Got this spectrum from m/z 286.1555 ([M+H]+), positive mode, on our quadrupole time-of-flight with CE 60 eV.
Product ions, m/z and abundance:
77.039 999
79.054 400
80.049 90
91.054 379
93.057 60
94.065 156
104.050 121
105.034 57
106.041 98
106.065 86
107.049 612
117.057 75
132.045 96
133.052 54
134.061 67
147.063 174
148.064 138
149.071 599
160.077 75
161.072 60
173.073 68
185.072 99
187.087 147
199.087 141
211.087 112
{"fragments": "149.071 C8H9N2O+; 107.049 C7H7O+; 77.039 C6H5+", "formula": "C16H19N3O2", "rdbe": "9", "smiles": "Cc1cccc2nc(NC3CCC(=O)NC3C3CC3)oc12"}
